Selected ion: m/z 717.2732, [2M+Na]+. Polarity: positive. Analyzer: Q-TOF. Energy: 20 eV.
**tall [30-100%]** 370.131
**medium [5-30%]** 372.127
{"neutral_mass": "347.1416", "formula": "C16H21N5O2S", "rdbe": "9"}
